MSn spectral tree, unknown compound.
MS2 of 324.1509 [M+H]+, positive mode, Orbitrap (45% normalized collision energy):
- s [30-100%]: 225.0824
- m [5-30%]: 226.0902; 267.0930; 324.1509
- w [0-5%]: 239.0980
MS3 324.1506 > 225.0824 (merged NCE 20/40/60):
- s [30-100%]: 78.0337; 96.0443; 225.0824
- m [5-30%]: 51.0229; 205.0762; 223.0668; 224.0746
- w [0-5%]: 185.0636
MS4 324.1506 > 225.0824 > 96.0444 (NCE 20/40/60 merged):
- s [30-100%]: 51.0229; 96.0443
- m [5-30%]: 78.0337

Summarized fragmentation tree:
C19H19FN3O+ -(C5H9NO)-> C14H10FN2+
- Write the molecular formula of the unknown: C19H18FN3O
- Inferred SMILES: O=C(CCc1c(-c2ccc(F)cc2)nc2ccccn12)NC1CC1
